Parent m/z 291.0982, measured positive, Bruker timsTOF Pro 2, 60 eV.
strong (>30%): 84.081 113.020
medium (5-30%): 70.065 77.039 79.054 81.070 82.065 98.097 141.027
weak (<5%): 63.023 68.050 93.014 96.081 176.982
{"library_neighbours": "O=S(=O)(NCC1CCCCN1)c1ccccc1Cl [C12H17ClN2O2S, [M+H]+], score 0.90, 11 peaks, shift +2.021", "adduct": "[M+H]+", "formula": "C12H16F2N2O2S", "fragments": "113.020 C6H3F2+, 98.097 C6H12N+, 84.081 C5H10N+, 82.065 C5H8N+, 81.070 C6H9+, 79.054 C6H7+, 77.039 C6H5+, 70.065 C4H8N+", "diagnostic_ions": "84.081 = tetrahydropyridinium (piperidine type), 77.039 = phenyl", "smiles": "S(=O)(=O)(NCC1CCCCN1)c1cccc(F)c1F"}
